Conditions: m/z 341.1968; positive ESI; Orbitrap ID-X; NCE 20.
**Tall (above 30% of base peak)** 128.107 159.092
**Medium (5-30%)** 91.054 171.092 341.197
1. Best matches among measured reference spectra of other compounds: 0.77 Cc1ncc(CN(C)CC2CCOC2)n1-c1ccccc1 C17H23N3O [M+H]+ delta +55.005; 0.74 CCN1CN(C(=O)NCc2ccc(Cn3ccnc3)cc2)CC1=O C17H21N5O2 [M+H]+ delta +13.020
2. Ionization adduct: [M+H]+
3. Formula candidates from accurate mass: C19H32OS2 (+0.2 ppm), C19H24N4O2 (-1.2 ppm), C11H26ClFN8O (-2.0 ppm), C16H30F2O3S (+3.4 ppm), C13H30Cl2N6 (-4.0 ppm); 19 CHNOPSFCl formulas within 5 ppm
4. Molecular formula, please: C19H24N4O2
5. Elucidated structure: O=C(NCc1cnn(Cc2ccccc2)c1)N1CCOCC2(CC2)C1
